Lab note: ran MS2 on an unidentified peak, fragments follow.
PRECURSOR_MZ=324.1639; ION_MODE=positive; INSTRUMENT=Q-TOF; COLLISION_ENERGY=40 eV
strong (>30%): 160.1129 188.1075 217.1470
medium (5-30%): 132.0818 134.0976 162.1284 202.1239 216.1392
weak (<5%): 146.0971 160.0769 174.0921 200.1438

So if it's [M+H]+, the molecule itself is 324.1639 - 1.0073 = 323.1566 Da.
Accurate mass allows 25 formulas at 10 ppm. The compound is C17H25NO3S (+3.4 ppm, 6 rings plus double bonds).
Formulas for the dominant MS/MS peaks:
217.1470 C14H19NO+, loss of C3H7O2S
216.1392 C14H18NO+, loss of C3H8O2S
188.1075 C12H14NO+, loss of C5H12O2S
162.1284 C11H16N+, loss of C6H10O3S
160.1129 C11H14N+, loss of C6H12O3S
Here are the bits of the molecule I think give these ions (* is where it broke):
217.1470 *C(C)C(=O)N1CCCc2cccc(CC)c21
216.1392 *C(C)C(=O)N1CCCc2cccc(CC)c21
188.1075 *C(=O)N1CCCc2cccc(CC)c21
162.1284 *N1CCCc2cccc(CC)c21
Spectrum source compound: CCc1cccc2c1N(C(=O)C(C)S(=O)(=O)C(C)C)CCC2, C17H25NO3S.
